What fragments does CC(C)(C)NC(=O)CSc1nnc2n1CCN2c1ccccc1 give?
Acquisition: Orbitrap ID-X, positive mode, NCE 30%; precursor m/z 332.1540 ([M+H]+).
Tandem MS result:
minor, <5%: 258.0802. intermediate, 5-30%: 189.0475; 332.1542. dominant, >30%: 259.0648; 276.0915.
